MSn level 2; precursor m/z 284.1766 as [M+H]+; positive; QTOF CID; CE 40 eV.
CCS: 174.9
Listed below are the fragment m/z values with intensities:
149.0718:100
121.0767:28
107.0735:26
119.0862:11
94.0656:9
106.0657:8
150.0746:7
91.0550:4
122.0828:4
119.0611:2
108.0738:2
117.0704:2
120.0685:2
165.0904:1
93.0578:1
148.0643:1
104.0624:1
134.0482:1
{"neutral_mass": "283.1685", "precursor_ion": "C17H22N3O+", "fragments": "149.0718 C8H9N2O+, 121.0767 C7H9N2+, 119.0862 C9H11+, 107.0735 C7H9N+, 94.0656 C6H8N+", "diagnostic_ions": "91.0550 = benzyl/tropylium", "formula": "C17H21N3O", "rdbe": "9", "groups": "urea, benzene ring, pyridine", "smiles": "CCc1ccc(CNC(=O)NCc2ccncc2C)cc1"}
